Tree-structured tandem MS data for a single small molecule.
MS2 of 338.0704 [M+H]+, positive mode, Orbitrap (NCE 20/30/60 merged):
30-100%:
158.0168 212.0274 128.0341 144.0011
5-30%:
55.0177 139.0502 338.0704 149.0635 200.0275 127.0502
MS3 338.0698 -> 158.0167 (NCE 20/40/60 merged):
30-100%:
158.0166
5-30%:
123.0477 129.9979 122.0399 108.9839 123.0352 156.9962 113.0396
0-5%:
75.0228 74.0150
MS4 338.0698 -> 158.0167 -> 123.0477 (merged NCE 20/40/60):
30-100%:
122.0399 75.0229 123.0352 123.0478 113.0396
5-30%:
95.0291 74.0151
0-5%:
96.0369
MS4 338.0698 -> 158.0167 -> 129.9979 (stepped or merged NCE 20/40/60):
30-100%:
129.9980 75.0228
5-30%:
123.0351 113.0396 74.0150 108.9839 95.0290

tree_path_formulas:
C15H14ClFN3O3+ -(C8H8N2O3)-> C7H6ClFN+ -(Cl)-> C7H6FN+
C15H14ClFN3O3+ -(C8H8N2O3)-> C7H6ClFN+ -(CH2N)-> C6H4ClF+
Question: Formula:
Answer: C15H13ClFN3O3
Question: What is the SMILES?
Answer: Cc1cc(C(=O)N2CC(C(=O)Nc3ccc(F)c(Cl)c3)C2)no1
